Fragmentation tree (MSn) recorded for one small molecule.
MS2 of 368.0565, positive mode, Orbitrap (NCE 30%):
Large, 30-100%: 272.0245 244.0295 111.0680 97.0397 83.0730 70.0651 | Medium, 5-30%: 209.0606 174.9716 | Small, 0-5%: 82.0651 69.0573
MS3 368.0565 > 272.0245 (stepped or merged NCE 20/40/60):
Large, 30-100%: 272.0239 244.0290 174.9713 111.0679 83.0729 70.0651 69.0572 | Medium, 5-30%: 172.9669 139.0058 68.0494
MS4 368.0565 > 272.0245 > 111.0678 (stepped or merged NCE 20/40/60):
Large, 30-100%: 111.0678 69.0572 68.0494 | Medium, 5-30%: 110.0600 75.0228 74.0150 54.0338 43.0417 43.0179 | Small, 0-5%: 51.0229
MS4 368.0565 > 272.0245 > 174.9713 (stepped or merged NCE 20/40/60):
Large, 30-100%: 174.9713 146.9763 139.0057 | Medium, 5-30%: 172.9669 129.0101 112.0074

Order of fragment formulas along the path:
C16H16Cl2N3O3+ -(C4H4N2O)-> C12H12Cl2NO2+ -(C6H3Cl2O)-> C6H9NO+
C16H16Cl2N3O3+ -(C4H4N2O)-> C12H12Cl2NO2+ -(C5H7NO)-> C7H5Cl2O+
ADDUCT: [M+H]+
FORMULA: C16H15Cl2N3O3
SMILES: O=C(COc1ccc(Cl)cc1Cl)N1CCC(Oc2ccncn2)C1
